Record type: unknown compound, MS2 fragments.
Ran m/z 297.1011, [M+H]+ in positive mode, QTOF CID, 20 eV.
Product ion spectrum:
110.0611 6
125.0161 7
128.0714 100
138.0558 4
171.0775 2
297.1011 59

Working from [M+H]+: M = 297.1011 - 1.0073 = 296.0938 Da.
Taking C14H17ClN2O3 from the 41 candidates at 10 ppm (+3.6 ppm error, RDBE 7).
Fragments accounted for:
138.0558 C7H8NO2+, loss of C7H10ClNO
128.0714 C6H10NO2+, loss of C8H8ClNO
125.0161 C7H6Cl+, loss of C7H12N2O3; chlorobenzyl
110.0611 C6H8NO+, loss of C8H10ClNO2
Assign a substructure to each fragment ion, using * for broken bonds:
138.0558 *C(=O)CN1CCC(C(*)=O)C1
128.0714 *CN1CCC(C(=O)O)C1
125.0161 *Cc1ccc(Cl)cc1
So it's O=C(CN1CCC(C(=O)O)C1)NCc1ccc(Cl)cc1, which fits C14H17ClN2O3.
